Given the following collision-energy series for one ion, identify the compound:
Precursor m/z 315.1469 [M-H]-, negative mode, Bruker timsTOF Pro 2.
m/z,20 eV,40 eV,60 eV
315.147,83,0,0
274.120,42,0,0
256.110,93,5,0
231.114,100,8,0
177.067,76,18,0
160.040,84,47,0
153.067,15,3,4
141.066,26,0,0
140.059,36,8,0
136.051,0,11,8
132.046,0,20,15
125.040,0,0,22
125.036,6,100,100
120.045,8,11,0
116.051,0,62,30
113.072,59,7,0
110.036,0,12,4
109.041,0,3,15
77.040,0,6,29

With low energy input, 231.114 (C13H15N2O2-) is the prominent product ion; with high energy input, 125.036 (C5H5N2O2-) is.
- Assign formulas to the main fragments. 231.114 C13H15N2O2-, 177.067 C9H9N2O2-, 160.040 C9H6NO2-, 153.067 C7H9N2O2-, 136.051 C6H6N3O-, 132.046 C8H6NO-, 125.036 C5H5N2O2-, 120.045 C7H6NO-
- Provide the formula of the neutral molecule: C16H20N4O3
- Top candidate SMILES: Cc1noc(C(NC(=O)CNC(=O)c2ccccc2)C(C)C)n1
